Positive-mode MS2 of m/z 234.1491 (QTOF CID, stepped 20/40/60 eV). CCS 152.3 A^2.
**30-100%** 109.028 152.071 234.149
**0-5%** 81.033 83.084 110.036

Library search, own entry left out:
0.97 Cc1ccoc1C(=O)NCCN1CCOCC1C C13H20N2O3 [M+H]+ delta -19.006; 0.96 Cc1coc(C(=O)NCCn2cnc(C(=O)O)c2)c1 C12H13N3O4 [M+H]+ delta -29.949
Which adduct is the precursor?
[M+H-CH3OH]+
Exact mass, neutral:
265.1678
So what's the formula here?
C15H23NO3
How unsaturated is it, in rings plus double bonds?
5
What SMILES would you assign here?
COCCN(C(=O)c1occc1C)C1CCC(C)C1
Which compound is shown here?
N-(2-methoxyethyl)-3-methyl-N-(3-methylcyclopentyl)furan-2-carboxamide
